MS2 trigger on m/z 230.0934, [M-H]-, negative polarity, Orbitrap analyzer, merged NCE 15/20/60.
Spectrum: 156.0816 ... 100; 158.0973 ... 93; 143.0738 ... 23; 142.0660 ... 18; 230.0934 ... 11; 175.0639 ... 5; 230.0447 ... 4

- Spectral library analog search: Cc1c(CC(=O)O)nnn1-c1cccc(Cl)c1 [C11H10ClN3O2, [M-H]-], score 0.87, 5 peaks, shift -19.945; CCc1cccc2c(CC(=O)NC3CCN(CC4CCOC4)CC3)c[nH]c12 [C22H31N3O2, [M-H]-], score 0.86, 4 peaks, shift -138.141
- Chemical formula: C12H13N3O2
- Which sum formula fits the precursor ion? C12H12N3O2-
- Substructure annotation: carboxylic acid; benzene ring
- What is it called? 2-[5-methyl-1-(4-methylphenyl)-1H-1,2,3-triazol-4-yl]acetic acid
- Translate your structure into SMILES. Cc1ccc(-n2nnc(CC(=O)O)c2C)cc1
